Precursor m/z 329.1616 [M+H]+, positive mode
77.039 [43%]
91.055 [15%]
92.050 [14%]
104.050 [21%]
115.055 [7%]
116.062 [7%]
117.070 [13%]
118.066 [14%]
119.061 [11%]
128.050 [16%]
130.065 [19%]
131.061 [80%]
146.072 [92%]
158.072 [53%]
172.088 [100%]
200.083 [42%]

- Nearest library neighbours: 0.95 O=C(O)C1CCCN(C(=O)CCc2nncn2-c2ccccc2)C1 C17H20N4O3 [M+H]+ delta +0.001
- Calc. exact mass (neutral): 328.1535
- Which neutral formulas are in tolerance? C17H20N4O3 (+2.4 ppm), C16H25ClN2O3 (-3.2 ppm), C14H30ClO4P (-8.2 ppm); 44 CHNOPSFCl formulas within 10 ppm
- Which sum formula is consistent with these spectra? C17H20N4O3
- What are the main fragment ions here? 200.083 C11H10N3O+, 172.088 C10H10N3+, 158.072 C9H8N3+, 146.072 C8H8N3+, 118.066 C8H8N+, 104.050 C7H6N+, 92.050 C6H6N+, 77.039 C6H5+
- Any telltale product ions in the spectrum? 77.039 = phenyl
- Connectivity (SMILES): CC1(C(=O)O)CCN(C(=O)CCc2nncn2-c2ccccc2)C1
- Best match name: 3-methyl-1-[3-(4-phenyl-4H-1,2,4-triazol-3-yl)propanoyl]pyrrolidine-3-carboxylic acid
- Which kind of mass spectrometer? Bruker timsTOF Pro 2
- Which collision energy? 60 eV
- Collision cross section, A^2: 178.8
